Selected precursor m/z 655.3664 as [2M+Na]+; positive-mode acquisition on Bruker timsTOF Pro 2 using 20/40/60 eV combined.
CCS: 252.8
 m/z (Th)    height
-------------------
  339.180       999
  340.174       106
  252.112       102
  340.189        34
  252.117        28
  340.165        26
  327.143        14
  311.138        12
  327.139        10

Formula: C17H24N4O2
Groups: amide; alcohol; nitrile; pyridine; piperidine
Smiles: C(=O)(CC1(O)CCCN(c2nc(C)cc(C)c2C#N)C1)N(C)C
